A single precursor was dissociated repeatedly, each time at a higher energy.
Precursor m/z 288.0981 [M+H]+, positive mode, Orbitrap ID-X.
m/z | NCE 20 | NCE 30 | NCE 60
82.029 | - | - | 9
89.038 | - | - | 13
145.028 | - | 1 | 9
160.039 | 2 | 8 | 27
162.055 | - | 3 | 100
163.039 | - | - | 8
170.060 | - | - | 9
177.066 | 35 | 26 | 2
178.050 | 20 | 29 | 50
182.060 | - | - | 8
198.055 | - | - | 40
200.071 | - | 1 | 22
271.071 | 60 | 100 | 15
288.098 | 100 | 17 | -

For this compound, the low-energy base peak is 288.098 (C14H14N3O4+) and the high-energy base peak is 162.055 (C9H8NO2+).
fragments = 271.071 C14H11N2O4+, 200.071 C12H10NO2+, 198.055 C12H8NO2+, 177.066 C9H9N2O2+, 162.055 C9H8NO2+, 160.039 C9H6NO2+, 89.038 C7H5+
formula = C14H13N3O4
smiles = C1(=O)NC(=O)CCC1N1C(=O)c2cccc(CN)c2C1=O
